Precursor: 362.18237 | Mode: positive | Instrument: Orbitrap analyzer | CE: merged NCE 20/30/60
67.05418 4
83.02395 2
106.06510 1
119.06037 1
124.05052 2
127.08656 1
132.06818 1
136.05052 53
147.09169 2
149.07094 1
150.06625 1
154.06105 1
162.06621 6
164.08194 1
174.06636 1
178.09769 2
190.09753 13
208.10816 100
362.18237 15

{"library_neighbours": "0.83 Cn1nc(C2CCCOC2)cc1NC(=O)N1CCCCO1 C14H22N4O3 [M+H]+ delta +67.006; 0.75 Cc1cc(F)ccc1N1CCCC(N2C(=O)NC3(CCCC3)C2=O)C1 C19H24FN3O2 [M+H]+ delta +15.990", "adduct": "[M+H]+", "formula": "C17H23N5O4", "fragments": "208.10816 C10H14N3O2+; 190.09753 C10H12N3O+; 136.05052 C6H6N3O+", "smiles": "CC(C)c1cc(NC(=O)C(=O)Nc2cc(C3CCCOC3)nn2C)no1"}
